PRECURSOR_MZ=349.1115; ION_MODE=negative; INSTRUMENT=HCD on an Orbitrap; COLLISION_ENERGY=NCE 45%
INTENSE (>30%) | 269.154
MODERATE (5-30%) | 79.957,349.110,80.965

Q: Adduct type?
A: [M-H]-
Q: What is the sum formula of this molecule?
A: C18H22O5S
Q: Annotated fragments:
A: 269.154 C18H21O2-, 80.965 HO3S-, 79.957 O3S-
Q: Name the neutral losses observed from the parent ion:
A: O3S (sulfur trioxide) to 269.154
Q: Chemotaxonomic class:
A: Steroids and steroid derivatives / Sulfated steroids
Q: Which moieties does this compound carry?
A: ketone, sulfate ester, benzene ring, steroid-type tetracycle
Q: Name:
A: Estrone sulfate
Q: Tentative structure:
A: CC12CCC3c4ccc(OS(=O)(=O)O)cc4CCC3C1CCC2=O
Q: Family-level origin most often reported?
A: Hominidae
